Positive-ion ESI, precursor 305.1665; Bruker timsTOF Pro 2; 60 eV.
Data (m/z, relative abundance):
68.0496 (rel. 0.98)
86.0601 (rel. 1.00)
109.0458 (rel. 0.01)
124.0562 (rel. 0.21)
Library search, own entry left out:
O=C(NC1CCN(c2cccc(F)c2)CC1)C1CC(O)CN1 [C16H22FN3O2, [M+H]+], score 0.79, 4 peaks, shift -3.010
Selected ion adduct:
[M+H]+
What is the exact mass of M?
304.1587
Formulas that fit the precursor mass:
C17H21FN2O2 (+1.7 ppm), C7H19F3N8O2 (+3.0 ppm), C20H20N2O (+5.5 ppm); 23 CHNOPSFCl formulas within 10 ppm
Determine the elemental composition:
C17H21FN2O2
Any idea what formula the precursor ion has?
C17H22FN2O2+
Assigned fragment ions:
124.0562 C7H7FN+, 86.0601 C4H8NO+, 68.0496 C4H6N+
Any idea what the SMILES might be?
C12(CCCC1)CN(C(=O)C1CC(O)CN1)c1cccc(F)c12
